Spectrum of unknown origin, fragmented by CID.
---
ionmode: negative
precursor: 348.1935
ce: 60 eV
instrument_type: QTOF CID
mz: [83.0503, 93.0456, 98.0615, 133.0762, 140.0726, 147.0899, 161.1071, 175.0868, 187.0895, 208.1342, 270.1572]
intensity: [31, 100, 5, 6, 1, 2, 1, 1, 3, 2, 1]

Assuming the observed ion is [M+HCOO]-, M is 348.1935 - 44.9982 = 303.1953 Da.
Mass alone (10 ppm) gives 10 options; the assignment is C17H25N3O2, error +2.0 ppm, RDBE 7.
Can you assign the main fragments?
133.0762 C8H9N2-, loss of C10H17NO4
98.0615 C5H8NO-, loss of C13H18N2O3
93.0456 C5H5N2-, loss of C13H21NO4
83.0503 C5H7O-, loss of C13H19N3O3
The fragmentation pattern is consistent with CC1CN(c2ccccn2)CC1C(=O)NCC1(CO)CCC1, formula C17H25N3O2.
